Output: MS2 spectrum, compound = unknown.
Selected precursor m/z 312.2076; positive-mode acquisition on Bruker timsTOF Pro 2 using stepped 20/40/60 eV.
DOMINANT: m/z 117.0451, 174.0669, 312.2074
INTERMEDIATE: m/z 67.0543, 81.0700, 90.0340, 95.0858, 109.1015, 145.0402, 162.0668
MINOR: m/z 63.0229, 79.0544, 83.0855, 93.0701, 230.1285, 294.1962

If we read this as [M+H]+, the neutral should be 312.2076 - 1.0073 = 311.2003 Da.
Formula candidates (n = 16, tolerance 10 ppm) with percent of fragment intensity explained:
C19H25N3O +1.8 ppm, 99%
C16H26FN3O2 -1.9 ppm, 33%
C17H30NO2P -3.5 ppm, 33%
C12H22FN9 +6.8 ppm, 68%
The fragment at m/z 174.0669 argues against C12H22FN9, since only C19H25N3O gives a fit, namely C9H8N3O+.
With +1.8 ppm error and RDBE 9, C19H25N3O fits the fragments better than the alternatives.
Product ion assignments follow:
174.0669 C9H8N3O+, loss of C10H18
162.0668 C8H8N3O+, loss of C11H18
145.0402 C8H5N2O+, loss of C11H21N
117.0451 C7H5N2+, loss of C12H21NO
109.1015 C8H13+, loss of C11H13N3O
95.0858 C7H11+, loss of C12H15N3O
90.0340 C6H4N+, loss of C13H22N2O
81.0700 C6H9+, loss of C13H17N3O
67.0543 C5H7+, loss of C14H19N3O
Which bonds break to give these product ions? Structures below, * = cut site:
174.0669 *CN(*)C(=O)c1ccc(C#N)c(C)n1
162.0668 *N(*)C(=O)c1ccc(C#N)c(C)n1
145.0402 *C(=O)c1ccc(C#N)c(C)n1
117.0451 *c1ccc(C#N)c(C)n1
The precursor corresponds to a C19H25N3O species with structure Cc1nc(C(=O)N2CCCC2CC2CCCCC2)ccc1C#N.
